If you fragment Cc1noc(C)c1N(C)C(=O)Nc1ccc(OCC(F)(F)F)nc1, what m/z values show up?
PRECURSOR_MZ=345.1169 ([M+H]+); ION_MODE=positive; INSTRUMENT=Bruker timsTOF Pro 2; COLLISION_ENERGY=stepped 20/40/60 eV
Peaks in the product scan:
30-100%	219.0381 [C8H6F3N2O2+]; 345.1175 [C14H16F3N4O3+]
5-30%	86.0613; 108.0329; 119.0248; 127.0876 [C6H11N2O+]; 136.0277; 199.0321
CCS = 181.6
